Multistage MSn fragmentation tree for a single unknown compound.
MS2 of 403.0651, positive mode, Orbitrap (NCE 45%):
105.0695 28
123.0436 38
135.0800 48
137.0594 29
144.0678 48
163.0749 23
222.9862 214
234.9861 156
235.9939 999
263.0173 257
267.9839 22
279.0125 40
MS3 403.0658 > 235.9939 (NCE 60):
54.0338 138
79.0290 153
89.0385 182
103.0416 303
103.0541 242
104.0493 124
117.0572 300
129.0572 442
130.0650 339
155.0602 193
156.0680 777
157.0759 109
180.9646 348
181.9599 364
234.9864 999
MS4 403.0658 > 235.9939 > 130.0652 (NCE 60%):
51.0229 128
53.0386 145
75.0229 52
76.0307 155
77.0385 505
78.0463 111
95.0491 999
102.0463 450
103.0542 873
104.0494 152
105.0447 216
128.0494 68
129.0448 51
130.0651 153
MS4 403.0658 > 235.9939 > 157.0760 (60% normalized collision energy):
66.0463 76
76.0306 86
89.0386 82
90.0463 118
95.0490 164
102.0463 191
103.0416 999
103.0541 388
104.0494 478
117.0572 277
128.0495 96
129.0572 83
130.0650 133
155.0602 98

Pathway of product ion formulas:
C19H20BrN2O3+ -(C9H11O3)-> C10H9BrN2+ -(Br)-> C10H9N2+
Q: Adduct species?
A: [M+H]+
Q: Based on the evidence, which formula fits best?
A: C19H19BrN2O3
Q: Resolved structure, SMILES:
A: COc1ccc(OCC(O)Cn2cnc(-c3ccc(Br)cc3)c2)cc1
Q: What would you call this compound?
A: 1-[4-(4-Bromo-phenyl)-imidazol-1-yl]-3-(4-methoxy-phenoxy)-propan-2-ol
